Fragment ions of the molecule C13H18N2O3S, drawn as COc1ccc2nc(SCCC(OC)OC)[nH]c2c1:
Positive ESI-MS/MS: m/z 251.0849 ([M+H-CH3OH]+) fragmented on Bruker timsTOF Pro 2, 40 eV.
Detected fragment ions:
major (>30%): m/z 71.050 [C4H7O+]; 165.012 [C7H5N2OS+]; 180.036 [C8H8N2OS+]
moderate (5-30%): m/z 148.064 [C8H8N2O+]; 195.059 [C9H11N2OS+]
minor (<5%): m/z 133.040 [C7H5N2O+]; 134.048 [C7H6N2O+]; 137.018 [C6H5N2S+]; 181.034; 205.098
